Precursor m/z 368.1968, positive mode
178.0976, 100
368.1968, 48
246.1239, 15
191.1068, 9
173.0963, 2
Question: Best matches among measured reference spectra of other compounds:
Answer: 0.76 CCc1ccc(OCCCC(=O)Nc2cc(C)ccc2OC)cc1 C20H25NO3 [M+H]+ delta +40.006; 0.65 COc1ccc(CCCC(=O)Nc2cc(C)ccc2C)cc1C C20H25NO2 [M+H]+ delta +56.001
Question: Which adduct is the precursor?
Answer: [M+H]+
Question: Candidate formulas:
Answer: C21H25N3O3 (-0.2 ppm), C19H27F2N3S (+0.4 ppm), C13H27ClFN7O2 (-1.0 ppm), C13H29N5O5S (+1.6 ppm); 23 CHNOPSFCl formulas within 5 ppm
Question: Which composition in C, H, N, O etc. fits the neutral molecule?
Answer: C21H25N3O3
Question: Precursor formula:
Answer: C21H26N3O3+
Question: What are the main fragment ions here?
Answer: 246.1239 C13H16N3O2+; 191.1068 C12H15O2+; 178.0976 C9H12N3O+
Question: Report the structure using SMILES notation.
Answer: Cc1ccc(OCCCC(=O)N2CCCc3ccc(C(N)=O)nc32)cc1C
Question: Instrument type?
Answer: Orbitrap ID-X
Question: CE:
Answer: NCE 15
